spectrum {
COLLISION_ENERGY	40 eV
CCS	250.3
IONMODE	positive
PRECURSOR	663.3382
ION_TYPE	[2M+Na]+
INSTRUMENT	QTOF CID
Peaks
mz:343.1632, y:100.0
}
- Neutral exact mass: 320.1736
- From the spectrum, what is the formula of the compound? C17H24N2O4
- RDBE: 7
